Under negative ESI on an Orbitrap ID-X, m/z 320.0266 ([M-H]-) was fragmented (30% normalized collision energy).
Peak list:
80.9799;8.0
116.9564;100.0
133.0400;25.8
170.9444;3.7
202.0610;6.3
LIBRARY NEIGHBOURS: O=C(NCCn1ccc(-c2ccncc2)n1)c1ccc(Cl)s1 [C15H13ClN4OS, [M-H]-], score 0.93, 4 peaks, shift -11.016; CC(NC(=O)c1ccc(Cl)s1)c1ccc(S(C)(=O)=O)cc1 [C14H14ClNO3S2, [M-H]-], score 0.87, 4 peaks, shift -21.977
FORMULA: C14H12ClN3O2S
FRAGMENTS: 133.0400 C7H5N2O-, 116.9564 C4H2ClS-, 80.9799 C4HS-
SMILES: O=C(NCCn1cc(-c2ccoc2)cn1)c1ccc(Cl)s1
